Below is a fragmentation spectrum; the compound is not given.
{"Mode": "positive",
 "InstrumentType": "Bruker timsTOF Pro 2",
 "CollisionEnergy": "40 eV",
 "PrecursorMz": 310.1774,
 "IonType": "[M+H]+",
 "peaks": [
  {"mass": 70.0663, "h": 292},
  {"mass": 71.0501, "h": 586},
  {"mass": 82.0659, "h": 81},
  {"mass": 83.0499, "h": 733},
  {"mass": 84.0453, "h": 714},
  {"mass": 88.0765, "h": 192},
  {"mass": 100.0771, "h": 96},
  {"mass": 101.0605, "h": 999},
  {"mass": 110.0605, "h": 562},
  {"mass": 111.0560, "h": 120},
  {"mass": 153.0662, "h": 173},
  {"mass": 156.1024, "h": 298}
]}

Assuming [M+H]+, what neutral mass results? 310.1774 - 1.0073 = 309.1701 Da.
Candidates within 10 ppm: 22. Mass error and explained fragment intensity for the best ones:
C15H23N3O4 +4.1 ppm, 100%
C9H24N7O3P +7.4 ppm, 96%
C10H21F2N7O2 -7.6 ppm, 96%
C11H25FN5O2P -9.3 ppm, 96%
C15H23N3O4 was retained as the molecular formula: +4.1 ppm, RDBE 6, best fragment agreement.
Candidate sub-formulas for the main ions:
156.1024 C8H14NO2+, loss of C7H10N2O2
153.0662 C7H9N2O2+, loss of C8H15NO2
110.0605 C6H8NO+, loss of C9H16N2O3
101.0605 C5H9O2+, loss of C10H15N3O2
88.0765 C4H10NO+, loss of C11H14N2O3
84.0453 C4H6NO+, loss of C11H18N2O3
83.0499 C5H7O+, loss of C10H17N3O3
71.0501 C4H7O+, loss of C11H17N3O3
70.0663 C4H8N+, loss of C11H16N2O4
Product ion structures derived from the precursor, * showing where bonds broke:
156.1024 *N1CC(C)OC2(CCOC2)C1
153.0662 *C(=O)Nc1c(CC)noc1C
110.0605 *c1c(CC)noc1C
101.0605 *CC1(O*)CCOC1
Structure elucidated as CCc1noc(C)c1NC(=O)N1CC(C)OC2(CCOC2)C1; its formula is C15H23N3O4.
